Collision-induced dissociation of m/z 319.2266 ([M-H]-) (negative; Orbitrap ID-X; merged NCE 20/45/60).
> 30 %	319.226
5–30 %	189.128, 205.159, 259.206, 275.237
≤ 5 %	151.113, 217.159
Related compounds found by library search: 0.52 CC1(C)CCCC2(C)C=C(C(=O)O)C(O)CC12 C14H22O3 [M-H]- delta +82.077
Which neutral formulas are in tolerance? C14H33N4O2P (-0.7 ppm), C13H29FN6O2 (+0.9 ppm), C18H31F3O (+3.7 ppm), C20H32O3 (-4.0 ppm); 7 CHNOPSFCl formulas within 5 ppm
Neutral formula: C20H32O3
What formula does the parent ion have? C20H31O3-
Fragment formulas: 275.237 C19H31O-; 259.206 C18H27O-; 189.128 C13H17O-
What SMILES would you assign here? CC1=CC(=O)C2C(C)(C)CCCC2(C)C1CCC(C)CC(=O)O
Identified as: 6-Oxocativic acid
